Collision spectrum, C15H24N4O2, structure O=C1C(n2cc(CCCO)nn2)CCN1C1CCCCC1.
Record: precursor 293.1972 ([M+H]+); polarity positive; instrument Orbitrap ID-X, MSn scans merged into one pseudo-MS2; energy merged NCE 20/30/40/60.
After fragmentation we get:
# mid
41.039; 44.049; 83.049; 83.085; 85.052; 96.081; 124.076
# high
55.054; 56.049; 84.044; 112.112; 126.091; 166.123; 167.130; 183.149; 293.197
